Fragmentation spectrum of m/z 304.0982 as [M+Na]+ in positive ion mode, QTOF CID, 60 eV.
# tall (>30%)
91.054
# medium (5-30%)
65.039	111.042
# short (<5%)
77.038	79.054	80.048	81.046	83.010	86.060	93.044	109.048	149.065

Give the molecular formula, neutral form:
C14H19NO3S
Give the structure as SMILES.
c1cc(C)ccc1SCC(=O)NC(C)(C)C(=O)OC
